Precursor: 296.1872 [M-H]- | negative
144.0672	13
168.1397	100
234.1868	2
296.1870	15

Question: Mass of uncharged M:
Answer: 297.1940
Question: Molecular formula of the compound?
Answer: C16H27NO4
Question: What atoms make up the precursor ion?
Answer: C16H26NO4-
Question: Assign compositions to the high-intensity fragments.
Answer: 168.1397 C10H18NO-, 144.0672 C6H10NO3-
Question: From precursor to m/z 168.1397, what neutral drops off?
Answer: C6H8O3
Question: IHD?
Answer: 4
Question: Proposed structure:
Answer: C1CN(C(=O)CC2CCC(C)(C)CC2)CCC1(O)C(=O)O
Question: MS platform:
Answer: Bruker timsTOF Pro 2
Question: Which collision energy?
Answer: 40 eV
Question: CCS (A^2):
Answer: 183.7
